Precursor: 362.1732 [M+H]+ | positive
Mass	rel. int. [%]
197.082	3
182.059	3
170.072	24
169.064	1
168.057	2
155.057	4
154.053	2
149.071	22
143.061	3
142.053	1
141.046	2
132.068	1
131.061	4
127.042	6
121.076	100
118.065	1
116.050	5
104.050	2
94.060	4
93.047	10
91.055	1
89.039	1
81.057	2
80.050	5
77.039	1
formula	C19H19N7O
fragments	149.071 C8H9N2O+, 131.061 C8H7N2+, 121.076 C7H9N2+, 93.047 C5H5N2+
smiles	Cc1nccc(CCC(=O)Nc2n[nH]c3c2c(-c2ccccc2)nn3C)n1
instrument	Bruker timsTOF Pro 2
collision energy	60 eV
ccs	175.0
